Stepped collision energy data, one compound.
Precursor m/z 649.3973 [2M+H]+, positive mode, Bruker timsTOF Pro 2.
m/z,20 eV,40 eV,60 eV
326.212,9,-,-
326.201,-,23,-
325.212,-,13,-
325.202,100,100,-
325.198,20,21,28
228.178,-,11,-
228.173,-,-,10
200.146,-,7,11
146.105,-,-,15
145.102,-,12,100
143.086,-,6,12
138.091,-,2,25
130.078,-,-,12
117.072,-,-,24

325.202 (C19H25N4O+) rules the low-energy spectrum, and 145.102 (C11H13+) rules the high-energy one.
FORMULA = C19H24N4O
SMILES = Cc1ccccc1C1CC(N(C(=O)C(C)n2cncn2)C2CC2)C1
